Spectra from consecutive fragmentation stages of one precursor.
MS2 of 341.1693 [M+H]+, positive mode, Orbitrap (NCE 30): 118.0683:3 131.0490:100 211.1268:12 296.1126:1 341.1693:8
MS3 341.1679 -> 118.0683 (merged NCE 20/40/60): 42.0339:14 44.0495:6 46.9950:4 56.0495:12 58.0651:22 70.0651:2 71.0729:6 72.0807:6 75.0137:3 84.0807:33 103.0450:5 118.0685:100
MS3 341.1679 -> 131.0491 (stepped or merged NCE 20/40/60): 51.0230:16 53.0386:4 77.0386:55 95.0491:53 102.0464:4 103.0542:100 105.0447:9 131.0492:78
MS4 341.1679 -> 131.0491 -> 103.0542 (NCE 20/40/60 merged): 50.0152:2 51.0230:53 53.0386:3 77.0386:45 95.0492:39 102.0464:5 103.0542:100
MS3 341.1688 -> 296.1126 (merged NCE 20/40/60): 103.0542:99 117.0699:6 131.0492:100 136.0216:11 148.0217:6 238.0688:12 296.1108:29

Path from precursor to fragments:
C20H25N2OS+ -(C15H13NO)-> C5H12NS+
C20H25N2OS+ -(C11H18N2S)-> C9H7O+ -(CO)-> C8H7+
C20H25N2OS+ -(C2H7N)-> C18H18NOS+
Q: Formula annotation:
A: C20H24N2OS
Q: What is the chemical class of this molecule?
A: Cinnamic acid amides
Q: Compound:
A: Cinanserin
Q: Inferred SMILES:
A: CN(C)CCCSc1ccccc1NC(=O)C=Cc1ccccc1
